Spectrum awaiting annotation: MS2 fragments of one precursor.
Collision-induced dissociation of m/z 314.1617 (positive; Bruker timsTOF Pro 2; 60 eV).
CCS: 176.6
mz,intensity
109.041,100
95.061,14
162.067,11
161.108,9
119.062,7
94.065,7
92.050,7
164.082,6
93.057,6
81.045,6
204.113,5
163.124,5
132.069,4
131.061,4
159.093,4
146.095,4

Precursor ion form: [M+H]+
What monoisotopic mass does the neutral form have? 313.1539
Elemental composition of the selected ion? C16H20N5O2+
Exercise: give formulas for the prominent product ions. 162.067 C8H8N3O+; 161.108 C10H13N2+; 109.041 C5H5N2O+
Fragment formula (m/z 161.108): C10H13N2+
Precursor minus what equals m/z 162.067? C8H12N2O
Assigned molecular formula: C16H19N5O2
Q: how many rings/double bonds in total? 10
Functional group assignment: amide, aniline nitrogen, benzene ring, pyrrolidine, pyrazole
SMILES: C(=O)(Nc1cc(C(N)=O)ccc1N1CCCC1)c1n[nH]cc1C
